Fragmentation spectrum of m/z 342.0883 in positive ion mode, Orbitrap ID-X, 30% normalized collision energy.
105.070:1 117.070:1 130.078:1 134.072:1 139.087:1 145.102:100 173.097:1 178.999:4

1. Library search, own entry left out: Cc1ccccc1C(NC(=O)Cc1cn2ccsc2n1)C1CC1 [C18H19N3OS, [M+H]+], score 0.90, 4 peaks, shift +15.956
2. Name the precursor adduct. [M+H]+
3. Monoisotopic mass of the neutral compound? 341.0810
4. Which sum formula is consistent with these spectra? C15H14F3N3OS
5. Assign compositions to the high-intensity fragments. 145.102 C11H13+
6. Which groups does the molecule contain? amide, benzene ring, trifluoromethyl
7. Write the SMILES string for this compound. FC(F)(F)c1nnc(NC(=O)C2(c3cc(C)cc(C)c3)CC2)s1
8. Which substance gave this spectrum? 1-(3,5-dimethylphenyl)-N-[5-(trifluoromethyl)-1,3,4-thiadiazol-2-yl]cyclopropane-1-carboxamide
